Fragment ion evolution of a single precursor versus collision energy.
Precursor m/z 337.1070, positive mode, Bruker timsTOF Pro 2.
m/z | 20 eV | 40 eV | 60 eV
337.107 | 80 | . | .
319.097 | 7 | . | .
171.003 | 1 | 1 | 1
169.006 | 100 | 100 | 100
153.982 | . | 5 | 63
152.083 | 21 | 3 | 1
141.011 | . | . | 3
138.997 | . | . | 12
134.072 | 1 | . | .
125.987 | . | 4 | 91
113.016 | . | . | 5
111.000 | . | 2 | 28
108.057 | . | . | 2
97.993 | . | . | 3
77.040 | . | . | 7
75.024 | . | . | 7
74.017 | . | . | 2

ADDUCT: [M+H]+
FRAGMENTS: 169.006 C8H6ClO2+; 152.083 C7H10N3O+; 111.000 C6H4Cl+
FORMULA: C15H17ClN4O3
SMILES: COc1cccc(Cl)c1C(=O)NCC1CCC(c2ncn[nH]2)O1
NAME: 2-chloro-6-methoxy-N-{[(2R,5S)-5-(1H-1,2,4-triazol-5-yl)oxolan-2-yl]methyl}benzamide
